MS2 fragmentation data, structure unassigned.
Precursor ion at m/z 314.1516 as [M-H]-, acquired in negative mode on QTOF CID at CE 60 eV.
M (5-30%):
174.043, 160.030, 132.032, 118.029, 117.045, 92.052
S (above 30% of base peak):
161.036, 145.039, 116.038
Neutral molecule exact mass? 315.1583
What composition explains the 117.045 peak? C7H5N2-
State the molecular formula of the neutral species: C17H21N3O3
Proposed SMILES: O=c1c2ccccc2nc(N2CCOCC3(CC3)C2)n1CCO
